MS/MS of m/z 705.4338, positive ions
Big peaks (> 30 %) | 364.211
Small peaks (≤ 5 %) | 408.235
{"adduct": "[2M+Na]+", "formula": "C19H27N5O", "fragments": "364.211 C19H27N5NaO+", "instrument": "Bruker timsTOF Pro 2", "collision_energy": "40 eV", "ccs": "272.6"}
